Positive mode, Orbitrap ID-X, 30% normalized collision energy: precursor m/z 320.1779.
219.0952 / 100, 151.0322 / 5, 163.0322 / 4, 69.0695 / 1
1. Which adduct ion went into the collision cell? [M+H]+
2. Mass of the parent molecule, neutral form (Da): 319.1718
3. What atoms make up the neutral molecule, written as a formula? C17H25N3OS
4. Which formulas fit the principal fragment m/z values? 219.0952 C12H15N2S+; 163.0322 C8H7N2S+; 151.0322 C7H7N2S+
5. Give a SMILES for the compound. CCCCC(=O)NC(=S)Nc1ccccc1N1CCCCC1
